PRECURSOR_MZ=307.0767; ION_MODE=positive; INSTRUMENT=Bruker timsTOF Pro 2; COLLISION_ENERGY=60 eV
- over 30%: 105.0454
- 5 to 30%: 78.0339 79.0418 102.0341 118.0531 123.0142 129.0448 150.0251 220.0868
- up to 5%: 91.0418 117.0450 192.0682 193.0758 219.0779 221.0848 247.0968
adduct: [M+H]+
formula: C15H10N6S
rdbe: 14
groups: benzene ring; pyridine
name: 2-{[5-(pyridin-4-yl)-4H-1,2,4-triazol-3-yl]sulfanyl}quinoxaline
smiles: c1ccc2nc(Sc3nnc(-c4ccncc4)[nH]3)cnc2c1
